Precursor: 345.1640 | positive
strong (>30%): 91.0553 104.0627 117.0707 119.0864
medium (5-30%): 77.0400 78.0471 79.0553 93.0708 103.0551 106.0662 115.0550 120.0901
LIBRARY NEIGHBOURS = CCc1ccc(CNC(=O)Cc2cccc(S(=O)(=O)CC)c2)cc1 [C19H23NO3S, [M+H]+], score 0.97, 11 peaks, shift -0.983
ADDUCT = [M+H]+
CANDIDATE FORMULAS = C19H24N2O2S (+2.5 ppm), C9H22F2N8O2S (+3.7 ppm), C14H25ClN6S (+5.0 ppm), C15H28Cl2F2N2 (-8.8 ppm), C12H29N2O5PS (+9.4 ppm); 63 CHNOPSFCl formulas within 10 ppm
FORMULA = C19H24N2O2S
FRAGMENTS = 119.0864 C9H11+; 117.0707 C9H9+; 115.0550 C9H7+; 106.0662 C7H8N+; 104.0627 C8H8+; 103.0551 C8H7+; 91.0553 C7H7+; 77.0400 C6H5+
DIAGNOSTIC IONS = 91.0553 = benzyl/tropylium, 77.0400 = phenyl
SMILES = CCc1ccc(CS(=O)(=O)NCC2(c3ccccn3)CCC2)cc1
INSTRUMENT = Bruker timsTOF Pro 2
COLLISION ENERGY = 60 eV
CCS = 180.6
